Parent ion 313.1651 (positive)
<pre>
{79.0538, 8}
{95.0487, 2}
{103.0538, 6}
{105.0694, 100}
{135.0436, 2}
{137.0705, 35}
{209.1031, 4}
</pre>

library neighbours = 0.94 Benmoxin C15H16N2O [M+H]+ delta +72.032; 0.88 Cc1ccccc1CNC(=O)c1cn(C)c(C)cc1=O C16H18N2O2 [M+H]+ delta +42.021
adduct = [M+H]+
formula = C17H20N4O2
fragments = 209.1031 C9H13N4O2+, 105.0694 C8H9+, 103.0538 C8H7+, 79.0538 C6H7+
smiles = CC(NC(=O)c1cc(N2CCOCC2)ncn1)c1ccccc1
instrument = Orbitrap ID-X
collision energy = NCE 60%
